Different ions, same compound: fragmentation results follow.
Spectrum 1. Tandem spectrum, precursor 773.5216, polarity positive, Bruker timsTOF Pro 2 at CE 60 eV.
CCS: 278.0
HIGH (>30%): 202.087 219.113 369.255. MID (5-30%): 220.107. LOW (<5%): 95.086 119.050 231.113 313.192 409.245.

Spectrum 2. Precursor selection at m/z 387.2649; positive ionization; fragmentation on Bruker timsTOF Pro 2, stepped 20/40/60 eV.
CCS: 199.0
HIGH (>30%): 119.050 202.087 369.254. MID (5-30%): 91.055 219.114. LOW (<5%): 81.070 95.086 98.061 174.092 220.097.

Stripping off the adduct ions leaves 386.2572 from 773.5216 as [2M+H]+, 386.2576 from 387.2649 as [M+H]+.
- Identify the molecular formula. C23H34N2O3
- Assign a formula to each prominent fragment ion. from the [2M+H]+ precursor, 369.255 C23H33N2O2+, 219.113 C12H15N2O2+, 202.087 C12H12NO2+
- Molecular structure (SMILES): CC(C)(C)C1CCC(O)(CNC(=O)c2cccc(CN3CCCC3=O)c2)CC1
